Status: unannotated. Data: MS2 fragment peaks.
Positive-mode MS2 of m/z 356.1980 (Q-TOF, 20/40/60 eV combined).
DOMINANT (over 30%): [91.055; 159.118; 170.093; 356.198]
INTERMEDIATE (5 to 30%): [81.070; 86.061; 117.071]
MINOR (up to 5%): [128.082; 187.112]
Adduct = [M+H]+
Neutral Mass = 355.1896
Diagnostic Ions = 91.055 = benzyl/tropylium
Formula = C20H25N3O3
Rdbe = 10
Groups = amide; benzene ring; morpholine
Smiles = Cc1nc(C2CN(C(=O)C3CCC(c4ccccc4)CC3)CCO2)no1
Name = 2-(5-methyl-1,2,4-oxadiazol-3-yl)-4-(4-phenylcyclohexanecarbonyl)morpholine
